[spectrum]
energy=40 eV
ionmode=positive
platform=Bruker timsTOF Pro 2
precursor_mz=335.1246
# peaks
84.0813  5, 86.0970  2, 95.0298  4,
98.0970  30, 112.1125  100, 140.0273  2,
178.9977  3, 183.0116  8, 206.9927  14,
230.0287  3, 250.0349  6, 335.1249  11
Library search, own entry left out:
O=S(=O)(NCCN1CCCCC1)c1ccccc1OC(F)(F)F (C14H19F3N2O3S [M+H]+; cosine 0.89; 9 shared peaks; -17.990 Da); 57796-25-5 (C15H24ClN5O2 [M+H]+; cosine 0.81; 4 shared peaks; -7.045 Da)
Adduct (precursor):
[M+H]+
Formula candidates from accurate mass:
C14H20F2N2O3S (+3.2 ppm), C25H15F (+4.6 ppm), C19H20F2OS (-8.9 ppm), C10H23ClN2O8 (+9.1 ppm), C20H18N2OS (+10.0 ppm); 77 CHNOPSFCl formulas within 10 ppm
Formula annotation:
C14H20F2N2O3S
Which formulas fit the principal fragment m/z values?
250.0349 C9H10F2NO3S+, 230.0287 C9H9FNO3S+, 206.9927 C7H5F2O3S+, 183.0116 C8H7O3S+, 112.1125 C7H14N+, 98.0970 C6H12N+, 84.0813 C5H10N+
Do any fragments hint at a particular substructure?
84.0813 = tetrahydropyridinium (piperidine type)
Can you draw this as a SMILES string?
O=S(=O)(NCCN1CCCCC1)c1ccccc1OC(F)F
State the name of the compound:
2-(difluoromethoxy)-N-[2-(piperidin-1-yl)ethyl]benzene-1-sulfonamide
